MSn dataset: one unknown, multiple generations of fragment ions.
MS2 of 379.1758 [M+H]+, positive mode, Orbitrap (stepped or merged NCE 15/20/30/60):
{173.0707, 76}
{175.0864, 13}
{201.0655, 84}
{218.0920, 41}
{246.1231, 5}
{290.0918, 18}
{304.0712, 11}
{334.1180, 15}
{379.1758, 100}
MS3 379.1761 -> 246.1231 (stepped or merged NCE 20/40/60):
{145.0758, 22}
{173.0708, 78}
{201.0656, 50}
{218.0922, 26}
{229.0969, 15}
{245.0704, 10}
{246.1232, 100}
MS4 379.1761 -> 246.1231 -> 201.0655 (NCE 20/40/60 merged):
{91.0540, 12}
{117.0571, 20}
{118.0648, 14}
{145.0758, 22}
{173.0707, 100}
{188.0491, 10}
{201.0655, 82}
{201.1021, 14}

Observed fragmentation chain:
C21H23N4O3+ -(C8H7NO)-> C13H16N3O2+ -(C2H7N)-> C11H9N2O2+
formula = C21H22N4O3
smiles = CCOc1ncc(C)c2c1C(c1ccc(C#N)cc1OC)C(C(N)=O)=C(C)N2
name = Finerenone
